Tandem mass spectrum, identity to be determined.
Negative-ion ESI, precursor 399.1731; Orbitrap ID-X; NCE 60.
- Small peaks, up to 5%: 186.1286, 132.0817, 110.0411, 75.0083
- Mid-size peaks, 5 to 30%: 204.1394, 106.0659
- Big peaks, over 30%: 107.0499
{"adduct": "[M-H]-", "formula": "C22H25FN2O4", "smiles": "Cc1cccc(OCC(=O)NC2CCCC(OC(=O)Nc3ccc(F)cc3)C2)c1"}
